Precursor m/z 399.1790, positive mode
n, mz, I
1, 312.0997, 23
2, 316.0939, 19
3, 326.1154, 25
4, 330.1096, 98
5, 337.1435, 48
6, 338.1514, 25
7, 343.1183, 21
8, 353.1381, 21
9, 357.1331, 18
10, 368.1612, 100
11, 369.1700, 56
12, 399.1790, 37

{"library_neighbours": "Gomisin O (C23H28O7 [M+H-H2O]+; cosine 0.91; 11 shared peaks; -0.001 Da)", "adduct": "[M+H-H2O]+", "candidate_formulas": "C13H30Cl2N8O3 (+1.2 ppm), C23H28O7 (-2.9 ppm), C20H28F3N2O2P (-4.2 ppm); 64 CHNOPSFCl formulas within 5 ppm", "formula": "C23H28O7", "class": "Phenylpropanoids and polyketides > Tannins > Hydrolyzable tannins", "smiles": "COc1cc2c(c(OC)c1OC)-c1c(cc3c(c1OC)OCO3)CC(C)C(C)(O)C2", "name": "Besigomsin", "instrument": "Orbitrap ID-X", "collision_energy": "NCE 30%"}
